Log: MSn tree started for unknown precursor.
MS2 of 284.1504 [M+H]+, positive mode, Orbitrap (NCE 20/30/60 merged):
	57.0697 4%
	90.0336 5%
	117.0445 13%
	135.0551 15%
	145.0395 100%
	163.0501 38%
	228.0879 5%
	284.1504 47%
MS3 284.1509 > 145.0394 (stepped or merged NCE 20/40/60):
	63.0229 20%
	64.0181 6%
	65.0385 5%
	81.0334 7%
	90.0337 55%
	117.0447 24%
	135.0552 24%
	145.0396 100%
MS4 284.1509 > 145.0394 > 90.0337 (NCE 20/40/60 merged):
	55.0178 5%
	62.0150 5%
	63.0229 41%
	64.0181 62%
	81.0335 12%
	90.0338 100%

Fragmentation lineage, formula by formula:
C15H18N5O+ -(C7H13N3)-> C8H5N2O+ -(C2HNO)-> C6H4N+
Q: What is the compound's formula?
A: C15H17N5O
Q: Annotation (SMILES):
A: CC(C)Cn1cc(NC(=O)c2ncn3ccccc23)cn1
